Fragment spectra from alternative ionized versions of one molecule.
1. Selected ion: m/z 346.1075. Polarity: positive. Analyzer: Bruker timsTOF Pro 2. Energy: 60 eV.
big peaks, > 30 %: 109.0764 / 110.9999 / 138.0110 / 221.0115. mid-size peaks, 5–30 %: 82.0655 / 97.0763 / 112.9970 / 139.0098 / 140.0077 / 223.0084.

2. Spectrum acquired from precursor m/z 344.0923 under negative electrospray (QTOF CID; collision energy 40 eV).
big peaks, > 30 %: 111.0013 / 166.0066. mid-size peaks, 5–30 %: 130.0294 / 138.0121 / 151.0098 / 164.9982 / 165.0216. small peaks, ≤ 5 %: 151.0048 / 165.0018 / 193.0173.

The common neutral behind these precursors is 345.1002 from 346.1075 as [M+H]+, 345.0996 from 344.0923 as [M-H]-.
FORMULA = C16H16ClN5O2
FRAGMENTS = from the [M-H]- precursor, 111.0013 C6H4Cl-
SMILES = Cn1nccc1CCNC(=O)c1nn(-c2ccc(Cl)cc2)cc1O
